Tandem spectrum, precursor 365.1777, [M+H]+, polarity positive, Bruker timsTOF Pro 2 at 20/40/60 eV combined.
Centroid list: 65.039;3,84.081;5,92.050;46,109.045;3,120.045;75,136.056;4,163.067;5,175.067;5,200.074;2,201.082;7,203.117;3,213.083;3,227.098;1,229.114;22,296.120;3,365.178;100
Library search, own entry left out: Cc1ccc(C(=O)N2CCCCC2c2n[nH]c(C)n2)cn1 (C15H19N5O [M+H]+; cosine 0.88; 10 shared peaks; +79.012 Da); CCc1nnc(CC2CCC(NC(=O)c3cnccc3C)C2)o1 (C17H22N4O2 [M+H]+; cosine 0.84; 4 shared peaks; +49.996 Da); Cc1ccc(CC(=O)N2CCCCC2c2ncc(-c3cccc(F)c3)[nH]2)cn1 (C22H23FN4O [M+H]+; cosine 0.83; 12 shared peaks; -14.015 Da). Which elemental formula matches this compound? C21H21FN4O. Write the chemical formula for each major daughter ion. 229.114 C14H14FN2+; 120.045 C7H6NO+; 92.050 C6H6N+. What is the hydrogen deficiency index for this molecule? 13. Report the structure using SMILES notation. Cc1ccc(C(=O)N2CCCCC2c2ncc(-c3cccc(F)c3)[nH]2)cn1.
